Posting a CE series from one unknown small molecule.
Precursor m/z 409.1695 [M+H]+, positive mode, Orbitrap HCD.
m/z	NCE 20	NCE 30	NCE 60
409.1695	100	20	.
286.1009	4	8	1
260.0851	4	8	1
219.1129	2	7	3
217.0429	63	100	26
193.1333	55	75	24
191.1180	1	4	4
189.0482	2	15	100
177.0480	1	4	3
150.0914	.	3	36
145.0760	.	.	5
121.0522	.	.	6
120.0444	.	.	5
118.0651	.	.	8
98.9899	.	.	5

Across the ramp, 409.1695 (C22H25N4O2S+) is the base peak at the low end and 189.0482 (C10H9N2S+) at the high end.
{"fragments": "217.0429 C11H9N2OS+, 193.1333 C11H17N2O+, 189.0482 C10H9N2S+, 150.0914 C9H12NO+", "formula": "C22H24N4O2S", "smiles": "COc1ccccc1N1CCN(C(=O)Cc2csc(Nc3ccccc3)n2)CC1"}
